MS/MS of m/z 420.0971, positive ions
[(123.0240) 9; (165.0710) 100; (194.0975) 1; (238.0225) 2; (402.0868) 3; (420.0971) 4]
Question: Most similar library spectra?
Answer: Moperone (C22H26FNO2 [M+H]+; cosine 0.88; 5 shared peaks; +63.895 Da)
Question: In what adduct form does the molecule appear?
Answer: [M+H]+
Question: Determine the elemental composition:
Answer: C21H23BrFNO2
Question: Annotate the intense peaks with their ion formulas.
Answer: 402.0868 C21H22BrFNO+, 165.0710 C10H10FO+, 123.0240 C7H4FO+
Question: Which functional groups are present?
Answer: ketone, alcohol, tertiary amine, benzene ring, piperidine, aryl fluoride, aryl bromide
Question: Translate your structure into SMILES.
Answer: O=C(CCCN1CCC(O)(c2ccc(Br)cc2)CC1)c1ccc(F)cc1
Question: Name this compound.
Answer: bromperidol
Question: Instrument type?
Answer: Orbitrap ID-X
Question: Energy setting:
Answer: NCE 30
